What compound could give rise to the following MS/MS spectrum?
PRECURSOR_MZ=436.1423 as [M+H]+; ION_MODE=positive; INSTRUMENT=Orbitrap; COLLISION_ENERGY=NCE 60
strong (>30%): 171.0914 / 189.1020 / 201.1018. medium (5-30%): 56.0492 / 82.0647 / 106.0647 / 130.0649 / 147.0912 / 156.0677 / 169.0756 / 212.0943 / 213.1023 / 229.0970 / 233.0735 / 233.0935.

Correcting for [M+H]+, the parent compound comes out at 436.1423 - 1.0073 = 435.1350 Da.
100 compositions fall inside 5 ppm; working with C22H21N5O3S (-3.4 ppm; RDBE 15).
Fragment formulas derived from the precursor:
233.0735 C12H13N2OS+, loss of C10H9N3O2
229.0970 C13H13N2O2+, loss of C9H9N3OS
213.1023 C13H13N2O+, loss of C9H9N3O2S
189.1020 C11H13N2O+, loss of C11H9N3O2S
171.0914 C11H11N2+, loss of C11H11N3O3S
147.0912 C9H11N2+, loss of C13H11N3O3S
Substructure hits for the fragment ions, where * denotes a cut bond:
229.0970 *CC(=O)c1c(C)n(C)n(-c2ccccc2)c1=O
189.1020 *c1c(C)n(C)n(-c2ccccc2)c1=O
It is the C22H21N5O3S compound drawn as Cc1c(C(=O)CSc2n[nH]c(COc3ccccc3)n2)c(=O)n(-c2ccccc2)n1C.
